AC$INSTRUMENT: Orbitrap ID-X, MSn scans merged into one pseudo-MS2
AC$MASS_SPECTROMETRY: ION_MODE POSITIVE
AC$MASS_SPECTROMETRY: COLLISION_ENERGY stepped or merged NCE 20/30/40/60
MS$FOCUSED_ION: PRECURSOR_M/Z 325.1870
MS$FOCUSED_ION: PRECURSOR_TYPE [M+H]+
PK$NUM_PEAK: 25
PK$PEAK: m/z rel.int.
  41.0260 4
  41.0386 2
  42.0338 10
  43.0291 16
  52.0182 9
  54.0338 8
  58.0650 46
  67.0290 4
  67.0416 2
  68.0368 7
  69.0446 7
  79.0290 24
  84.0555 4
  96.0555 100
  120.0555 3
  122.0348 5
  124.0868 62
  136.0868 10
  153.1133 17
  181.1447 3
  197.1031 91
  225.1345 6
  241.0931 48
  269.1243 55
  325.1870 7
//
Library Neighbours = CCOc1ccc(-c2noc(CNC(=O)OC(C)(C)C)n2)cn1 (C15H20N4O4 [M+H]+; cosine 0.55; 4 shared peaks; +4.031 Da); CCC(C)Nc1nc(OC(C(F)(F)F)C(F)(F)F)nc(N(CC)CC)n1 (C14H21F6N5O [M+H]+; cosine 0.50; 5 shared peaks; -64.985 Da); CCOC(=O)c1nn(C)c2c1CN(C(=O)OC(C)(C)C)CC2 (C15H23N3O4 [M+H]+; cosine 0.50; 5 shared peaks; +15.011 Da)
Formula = C15H24N4O4
Fragments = 269.1243 C11H17N4O4+; 241.0931 C9H13N4O4+; 197.1031 C8H13N4O2+; 124.0868 C6H10N3+; 96.0555 C4H6N3+
Neutral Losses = C4H8 (butene) to 269.1243
Smiles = CCOC(=O)n1nc(N)c2c1C(C)(C)N(C(=O)OC(C)(C)C)C2
